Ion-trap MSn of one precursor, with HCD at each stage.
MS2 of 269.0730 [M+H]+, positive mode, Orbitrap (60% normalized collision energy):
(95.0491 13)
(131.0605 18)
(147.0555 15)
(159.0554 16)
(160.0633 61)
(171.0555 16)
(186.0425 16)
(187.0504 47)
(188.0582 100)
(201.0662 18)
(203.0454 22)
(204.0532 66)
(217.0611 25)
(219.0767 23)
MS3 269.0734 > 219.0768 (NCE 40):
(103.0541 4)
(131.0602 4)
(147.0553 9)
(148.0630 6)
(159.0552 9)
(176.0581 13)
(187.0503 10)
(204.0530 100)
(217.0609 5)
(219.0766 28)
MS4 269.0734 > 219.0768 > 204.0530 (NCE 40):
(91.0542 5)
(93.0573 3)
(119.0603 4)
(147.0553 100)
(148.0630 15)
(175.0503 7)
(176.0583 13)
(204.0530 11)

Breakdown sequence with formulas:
C12H11F2N2O3+ -(CF2)-> C11H11N2O3+ -(CH3)-> C10H8N2O3+
Chemical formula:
C12H10F2N2O3
What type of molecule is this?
Organoheterocyclic compounds > Diazines > Pyridazines and derivatives
Structure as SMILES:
COc1cc(-c2ccc(=O)[nH]n2)ccc1OC(F)F
Common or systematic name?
zardaverine
